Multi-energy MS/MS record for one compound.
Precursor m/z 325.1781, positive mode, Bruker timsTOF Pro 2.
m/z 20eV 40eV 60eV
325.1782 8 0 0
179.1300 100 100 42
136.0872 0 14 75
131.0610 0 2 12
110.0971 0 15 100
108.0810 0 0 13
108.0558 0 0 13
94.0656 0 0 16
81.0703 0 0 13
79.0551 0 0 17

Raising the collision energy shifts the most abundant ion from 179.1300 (C9H15N4+) to 110.0971 (C7H12N+).
{"adduct": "[M+H]+", "fragments": "179.1300 C9H15N4+, 136.0872 C7H10N3+, 131.0610 C8H7N2+, 110.0971 C7H12N+, 108.0810 C7H10N+, 108.0558 C5H6N3+, 94.0656 C6H8N+, 81.0703 C6H9+", "formula": "C17H20N6O", "smiles": "c1ccc(-c2noc(CN3CCCC(Cn4cncn4)C3)n2)cc1"}
